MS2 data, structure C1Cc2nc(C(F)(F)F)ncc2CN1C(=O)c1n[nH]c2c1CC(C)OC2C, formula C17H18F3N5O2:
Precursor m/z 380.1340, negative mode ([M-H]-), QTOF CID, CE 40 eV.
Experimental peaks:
{107.062, 10} [C6H7N2-]
{173.034, 7} [C7H4F3N2-]
{175.049, 43} [C7H6F3N2-]
{185.033, 42} [C8H4F3N2-]
{200.044, 13} [C8H5F3N3-]
{202.060, 24} [C8H7F3N3-]
{228.039, 9} [C9H5F3N3O-]
{309.096, 13} [C14H12F3N4O-]
{318.097, 100} [C15H11F3N5-]
{319.094, 13}
{362.122, 16} [C17H15F3N5O-]
{363.111, 7}
